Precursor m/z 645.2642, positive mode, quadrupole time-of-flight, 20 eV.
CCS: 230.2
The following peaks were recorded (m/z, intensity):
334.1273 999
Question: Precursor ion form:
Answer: [2M+Na]+
Question: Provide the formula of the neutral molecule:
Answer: C15H21NO6
Question: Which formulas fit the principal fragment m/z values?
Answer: 334.1273 C15H21NNaO6+
